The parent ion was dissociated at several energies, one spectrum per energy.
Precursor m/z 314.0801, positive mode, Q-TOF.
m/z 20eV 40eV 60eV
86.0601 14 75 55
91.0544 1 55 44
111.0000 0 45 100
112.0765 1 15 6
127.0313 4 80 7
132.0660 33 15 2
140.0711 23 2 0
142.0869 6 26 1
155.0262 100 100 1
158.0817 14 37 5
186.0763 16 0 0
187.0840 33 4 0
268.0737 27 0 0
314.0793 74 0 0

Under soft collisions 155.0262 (C8H8ClO+) leads; under hard collisions 111.0000 (C6H4Cl+) leads.
{"adduct": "[M+H]+", "fragments": "268.0737 C13H15ClNO3+; 187.0840 C8H13NO4+; 186.0763 C8H12NO4+; 158.0817 C7H12NO3+; 155.0262 C8H8ClO+; 142.0869 C7H12NO2+; 140.0711 C7H10NO2+; 132.0660 C5H10NO3+", "formula": "C14H16ClNO5", "name": "4-[2-(4-chlorophenoxy)propanoyl]morpholine-2-carboxylic acid", "smiles": "CC(Oc1ccc(Cl)cc1)C(=O)N1CCOC(C(=O)O)C1"}
